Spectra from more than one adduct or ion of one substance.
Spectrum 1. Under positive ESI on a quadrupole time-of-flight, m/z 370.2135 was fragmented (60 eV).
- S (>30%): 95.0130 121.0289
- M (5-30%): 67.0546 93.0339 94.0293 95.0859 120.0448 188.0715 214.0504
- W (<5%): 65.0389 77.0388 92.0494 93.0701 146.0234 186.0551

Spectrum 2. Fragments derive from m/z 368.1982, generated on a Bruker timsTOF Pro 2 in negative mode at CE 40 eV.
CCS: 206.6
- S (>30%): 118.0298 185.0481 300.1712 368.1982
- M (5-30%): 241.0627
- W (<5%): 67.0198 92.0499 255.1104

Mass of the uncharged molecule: 369.2062 from 370.2135 as [M+H]+; 369.2055 from 368.1982 as [M-H]-.
FORMULA	C21H27N3O3
FRAGMENTS	from the [M+H]+ precursor, 214.0504 C12H8NO3+, 95.0859 C7H11+, 95.0130 C5H3O2+, 94.0293 C5H4NO+, 67.0546 C5H7+
SMILES	c1coc(C(=O)Nc2ccc(C(=O)NCC3(N(C)C)CCCCC3)cc2)c1
NAME	N-[4-({[1-(dimethylamino)cyclohexyl]methyl}carbamoyl)phenyl]furan-2-carboxamide
